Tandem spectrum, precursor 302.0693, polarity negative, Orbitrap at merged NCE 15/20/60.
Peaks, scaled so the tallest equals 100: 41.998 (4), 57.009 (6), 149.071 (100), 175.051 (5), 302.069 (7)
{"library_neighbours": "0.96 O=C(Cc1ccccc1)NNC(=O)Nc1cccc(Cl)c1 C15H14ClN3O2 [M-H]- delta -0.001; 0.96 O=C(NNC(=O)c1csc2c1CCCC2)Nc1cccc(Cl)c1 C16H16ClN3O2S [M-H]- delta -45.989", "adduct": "[M-H]-", "formula": "C15H14ClN3O2", "fragments": "175.051 C9H7N2O2-, 149.071 C8H9N2O-, 57.009 CHN2O-, 41.998 CNO-", "diagnostic_ions": "41.998 = cyanate", "smiles": "Cc1ccccc1C(=O)NNC(=O)Nc1ccc(Cl)cc1", "name": "N-(4-chlorophenyl)-2-(2-methylbenzoyl)hydrazinecarboxamide"}
